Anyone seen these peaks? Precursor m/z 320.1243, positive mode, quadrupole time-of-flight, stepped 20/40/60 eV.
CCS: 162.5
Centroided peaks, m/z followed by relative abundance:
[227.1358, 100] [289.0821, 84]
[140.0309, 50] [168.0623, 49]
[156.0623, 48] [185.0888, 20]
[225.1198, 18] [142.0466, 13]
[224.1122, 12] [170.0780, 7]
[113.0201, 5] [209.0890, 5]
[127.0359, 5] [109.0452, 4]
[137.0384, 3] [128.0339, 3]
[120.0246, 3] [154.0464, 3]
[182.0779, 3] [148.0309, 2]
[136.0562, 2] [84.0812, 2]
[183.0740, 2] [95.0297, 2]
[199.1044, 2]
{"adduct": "[M+H]+", "formula": "C13H19F2N3O2S", "smiles": "CNS(=O)(=O)N1CCN(c2ccc(F)cc2F)CCC1C"}
